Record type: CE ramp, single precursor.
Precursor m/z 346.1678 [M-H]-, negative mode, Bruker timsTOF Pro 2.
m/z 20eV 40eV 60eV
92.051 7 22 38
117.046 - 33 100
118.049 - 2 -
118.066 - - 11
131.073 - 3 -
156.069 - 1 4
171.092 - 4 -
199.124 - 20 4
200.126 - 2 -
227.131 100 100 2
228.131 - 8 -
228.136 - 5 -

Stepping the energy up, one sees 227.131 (C13H15N4-) lose its lead to 117.046 (C7H5N2-).
FRAGMENTS	227.131 C13H15N4-; 117.046 C7H5N2-; 92.051 C6H6N-
FORMULA	C20H21N5O
SMILES	c1cc(-c2nnc3n2CCCCC3)ccc1NC(=O)Nc1ccccc1
